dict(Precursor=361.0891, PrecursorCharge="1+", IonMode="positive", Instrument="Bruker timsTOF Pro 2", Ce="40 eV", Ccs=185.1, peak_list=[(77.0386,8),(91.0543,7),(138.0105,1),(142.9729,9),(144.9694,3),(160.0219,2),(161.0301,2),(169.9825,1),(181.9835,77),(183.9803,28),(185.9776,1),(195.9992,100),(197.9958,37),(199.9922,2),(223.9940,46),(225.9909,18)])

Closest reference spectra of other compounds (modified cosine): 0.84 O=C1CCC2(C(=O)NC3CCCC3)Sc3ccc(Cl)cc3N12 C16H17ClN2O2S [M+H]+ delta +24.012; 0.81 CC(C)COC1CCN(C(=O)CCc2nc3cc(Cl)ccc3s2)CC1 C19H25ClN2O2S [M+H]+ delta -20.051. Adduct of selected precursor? [M+H]+. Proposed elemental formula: C17H17ClN4OS. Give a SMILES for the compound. C#CCCC1(CCNC(=O)CCc2nc3cc(Cl)ccc3s2)N=N1.
